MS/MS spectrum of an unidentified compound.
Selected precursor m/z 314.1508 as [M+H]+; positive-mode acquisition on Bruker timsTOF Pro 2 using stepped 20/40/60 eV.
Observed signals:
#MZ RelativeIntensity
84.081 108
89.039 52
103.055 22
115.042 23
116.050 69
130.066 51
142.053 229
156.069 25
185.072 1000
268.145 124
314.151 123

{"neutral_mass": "313.1426", "precursor_ion": "C17H20N3O3+", "fragments": "268.145 C16H18N3O+; 185.072 C11H9N2O+; 142.053 C9H6N2+; 84.081 C5H10N+", "neutral_losses": "CH2O2 (formic acid (or H2O + CO)) to 268.145", "diagnostic_ions": "84.081 = tetrahydropyridinium (piperidine type)", "formula": "C17H19N3O3", "rdbe": "10", "groups": "carboxylic acid; amide; benzene ring; piperidine; pyrazole", "smiles": "Cc1cc(C(=O)N2CCCCC2C(=O)O)nn1-c1ccccc1"}
